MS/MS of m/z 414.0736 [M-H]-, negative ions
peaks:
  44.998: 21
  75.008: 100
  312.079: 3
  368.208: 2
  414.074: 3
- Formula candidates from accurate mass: C13H21ClF2N5O2PS (-0.3 ppm), C18H17F3NO5P (+3.0 ppm), C21H18ClNO6 (-3.3 ppm); 118 CHNOPSFCl formulas within 5 ppm
- Candidate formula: C21H18ClNO6
- Which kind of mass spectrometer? Orbitrap ID-X
- Energy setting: NCE 15%
